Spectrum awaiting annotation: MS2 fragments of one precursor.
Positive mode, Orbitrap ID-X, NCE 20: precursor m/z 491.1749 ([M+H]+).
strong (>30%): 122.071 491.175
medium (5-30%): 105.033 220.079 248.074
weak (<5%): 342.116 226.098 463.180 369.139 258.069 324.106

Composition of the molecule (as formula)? C26H26N4O4S. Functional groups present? ester; aniline nitrogen; thioether; benzene ring; pyrimidine. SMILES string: c1(CN(C=O)C(C)=C(CCOC(=O)c2ccccc2)SC(=O)c2ccccc2)cnc(C)nc1N. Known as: Bentiamine.
